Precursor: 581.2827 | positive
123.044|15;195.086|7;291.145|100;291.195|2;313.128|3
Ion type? [2M+H]+
Elemental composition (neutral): C14H18N4O3
Peak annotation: 291.145 C14H19N4O3+; 123.044 C7H7O2+
RDBE: 8
Groups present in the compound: amide, piperidine, furan
Assigned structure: Cc1cc(C(=O)N2CCCC(c3nnc(N)o3)C2)c(C)o1
Instrument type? Bruker timsTOF Pro 2
Which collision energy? 20/40/60 eV combined
Collision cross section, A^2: 233.2
